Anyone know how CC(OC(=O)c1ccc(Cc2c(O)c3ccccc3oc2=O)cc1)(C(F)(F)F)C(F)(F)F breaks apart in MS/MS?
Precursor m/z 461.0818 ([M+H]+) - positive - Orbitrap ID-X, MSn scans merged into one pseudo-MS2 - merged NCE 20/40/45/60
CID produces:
[65.0386,22];[77.0385,33] C6H5+;[79.0542,40] C6H7+;[91.0540,7] C7H7+;[93.0335,5] C6H5O+;[95.0491,34] C6H7O+;[103.0541,3] C8H7+;[107.0491,31] C7H7O+
[111.0439,4];[121.0284,13] C7H5O2+;[175.0391,100] C10H7O3+
